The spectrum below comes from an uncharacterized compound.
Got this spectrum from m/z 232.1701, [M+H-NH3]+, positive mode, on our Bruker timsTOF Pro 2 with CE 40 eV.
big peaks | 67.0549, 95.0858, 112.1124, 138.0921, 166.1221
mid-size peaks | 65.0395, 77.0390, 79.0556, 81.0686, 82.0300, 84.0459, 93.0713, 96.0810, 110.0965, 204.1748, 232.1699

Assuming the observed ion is [M+H-NH3]+, M is 232.1701 + 16.0193 = 248.1894 Da.
Of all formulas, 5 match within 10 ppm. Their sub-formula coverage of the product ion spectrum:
C15H24N2O +2.1 ppm, 100%
C12H25FN2O2 -2.6 ppm, 65%
C8H21FN8 +8.3 ppm, 80%
No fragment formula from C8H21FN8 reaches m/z 138.0921, yet C15H24N2O explains it as C8H12NO+.
The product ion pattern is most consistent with C15H24N2O (mass error +2.1 ppm, RDBE 5).
Peak-by-peak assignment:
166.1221 C10H16NO+, loss of C5H6
138.0921 C8H12NO+, loss of C7H10
112.1124 C7H14N+, loss of C8H8O
110.0965 C7H12N+, loss of C8H10O
96.0810 C6H10N+, loss of C9H12O
95.0858 C7H11+, loss of C8H11NO
93.0713 C7H9+, loss of C8H13NO
84.0459 C4H6NO+, loss of C11H16
67.0549 C5H7+, loss of C10H15NO
What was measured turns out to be C=CC1CCN(C(=O)C2C3CCC(C3)C2N)CC1, i.e. C15H24N2O.
